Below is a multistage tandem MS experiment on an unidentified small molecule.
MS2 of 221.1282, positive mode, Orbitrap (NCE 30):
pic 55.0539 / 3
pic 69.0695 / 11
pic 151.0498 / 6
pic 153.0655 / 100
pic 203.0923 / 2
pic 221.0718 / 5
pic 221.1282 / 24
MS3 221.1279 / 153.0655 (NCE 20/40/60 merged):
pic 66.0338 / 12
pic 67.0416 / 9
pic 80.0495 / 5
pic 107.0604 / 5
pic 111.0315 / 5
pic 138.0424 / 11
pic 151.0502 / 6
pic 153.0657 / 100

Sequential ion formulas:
C12H17N2O2+, minus C5H8 gives C7H9N2O2+
Which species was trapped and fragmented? [M+H]+. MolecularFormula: C12H16N2O2. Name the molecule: 2-(2-ethylpyrrolidin-1-yl)pyridine-4-carboxylic acid. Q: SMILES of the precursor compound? CCC1CCCN1c1cc(C(=O)O)ccn1.
